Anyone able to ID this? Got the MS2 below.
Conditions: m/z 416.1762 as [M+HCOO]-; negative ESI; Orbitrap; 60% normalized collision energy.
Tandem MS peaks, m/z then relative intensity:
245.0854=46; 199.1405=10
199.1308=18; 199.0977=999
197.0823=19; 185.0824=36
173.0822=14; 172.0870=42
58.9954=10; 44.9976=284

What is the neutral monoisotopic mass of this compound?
371.1780
What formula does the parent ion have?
C20H26N5O3S-
Neutral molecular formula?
C19H25N5OS
Structure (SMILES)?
c1cc(-c2nccn2CC(=O)NC2CCCC2)cc(N2CCSCC2)n1
